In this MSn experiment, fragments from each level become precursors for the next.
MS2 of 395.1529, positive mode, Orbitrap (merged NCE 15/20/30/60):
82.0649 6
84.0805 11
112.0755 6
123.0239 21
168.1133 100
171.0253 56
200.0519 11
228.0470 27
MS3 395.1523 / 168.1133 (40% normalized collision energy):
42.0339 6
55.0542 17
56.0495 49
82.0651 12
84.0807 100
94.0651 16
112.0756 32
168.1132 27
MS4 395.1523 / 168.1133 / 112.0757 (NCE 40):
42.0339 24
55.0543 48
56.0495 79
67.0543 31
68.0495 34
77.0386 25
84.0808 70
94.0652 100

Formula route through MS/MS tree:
C18H21F2N4O4+, minus C10H7F2NO3 gives C8H14N3O+, minus C2H4N2 gives C6H10NO+
Ion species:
[M+H]+
What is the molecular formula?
C18H20F2N4O4
What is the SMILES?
Cc1noc(C2CCN(C(=O)CNC(=O)c3ccccc3OC(F)F)CC2)n1
Which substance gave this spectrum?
2-(difluoromethoxy)-N-{2-[4-(3-methyl-1,2,4-oxadiazol-5-yl)piperidin-1-yl]-2-oxoethyl}benzamide
